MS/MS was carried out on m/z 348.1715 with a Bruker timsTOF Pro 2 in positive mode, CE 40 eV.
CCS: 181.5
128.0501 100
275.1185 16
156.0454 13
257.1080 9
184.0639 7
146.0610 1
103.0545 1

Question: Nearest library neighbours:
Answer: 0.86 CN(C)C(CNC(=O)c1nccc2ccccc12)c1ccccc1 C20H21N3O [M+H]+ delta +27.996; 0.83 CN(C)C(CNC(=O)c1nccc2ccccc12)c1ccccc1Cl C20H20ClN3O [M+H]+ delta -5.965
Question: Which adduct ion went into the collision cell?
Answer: [M+H]+
Question: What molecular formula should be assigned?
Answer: C21H21N3O2
Question: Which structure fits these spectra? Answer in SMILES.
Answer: CN(C)C(=O)C(Cc1ccccc1)NC(=O)c1nccc2ccccc12
Question: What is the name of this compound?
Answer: 2-[(isoquinolin-1-yl)formamido]-N,N-dimethyl-3-phenylpropanamide
